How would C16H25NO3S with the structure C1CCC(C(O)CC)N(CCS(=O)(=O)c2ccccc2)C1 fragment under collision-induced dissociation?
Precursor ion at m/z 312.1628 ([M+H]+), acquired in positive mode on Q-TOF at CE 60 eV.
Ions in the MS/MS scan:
# intense (over 30%)
82.0662 [C5H8N+], 84.0814 [C5H10N+], 96.0816 [C6H10N+], 97.0885 [C6H11N+], 110.0971 [C7H12N+], 124.1124 [C8H14N+], 138.1282 [C9H16N+]
# moderate (5 to 30%)
77.0393 [C6H5+], 98.0966 [C6H12N+], 122.0970 [C8H12N+], 123.1042 [C8H13N+], 152.1438 [C10H18N+]
Ion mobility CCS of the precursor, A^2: 168.4
